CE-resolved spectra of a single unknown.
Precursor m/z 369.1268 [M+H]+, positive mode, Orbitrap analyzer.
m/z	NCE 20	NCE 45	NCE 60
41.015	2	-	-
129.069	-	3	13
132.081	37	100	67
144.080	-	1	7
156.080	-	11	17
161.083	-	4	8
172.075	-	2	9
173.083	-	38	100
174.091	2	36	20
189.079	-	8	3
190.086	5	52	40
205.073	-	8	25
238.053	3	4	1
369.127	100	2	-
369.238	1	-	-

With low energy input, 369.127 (C20H21N2O3S+) is the prominent product ion; with high energy input, 173.083 (C11H11NO+) is.
{"formula": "C20H20N2O3S", "smiles": "S(=O)(=O)(c1cc(C)c2[nH]c(=O)cc(C)c2c1)N1CCc2ccccc2C1"}
